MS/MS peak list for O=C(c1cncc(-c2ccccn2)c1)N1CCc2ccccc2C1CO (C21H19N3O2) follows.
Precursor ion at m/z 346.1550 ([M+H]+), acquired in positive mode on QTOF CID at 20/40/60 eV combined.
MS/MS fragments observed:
129.0600	80
130.0654	97	C9H8N+
132.0812	285	C9H10N+
142.0535	63	C9H6N2+
155.0609	198	C10H7N2+
156.0683	256	C10H8N2+
157.0762	456	C10H9N2+
162.0917	213	C10H12NO+
183.0558	56	C11H7N2O+
185.0714	268	C11H9N2O+
346.1558	999	C21H20N3O2+
